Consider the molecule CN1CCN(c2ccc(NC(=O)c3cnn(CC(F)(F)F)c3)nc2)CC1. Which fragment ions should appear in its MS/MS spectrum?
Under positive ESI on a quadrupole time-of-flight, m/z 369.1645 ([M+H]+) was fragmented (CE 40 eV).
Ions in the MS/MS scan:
119.0613 (17%) 133.0770 (15%) 148.0880 (45%) 176.1189 (45%) 177.0277 (100%) 294.0959 (16%) 351.1535 (40%) 369.1638 (16%)
CCS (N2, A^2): 199.6
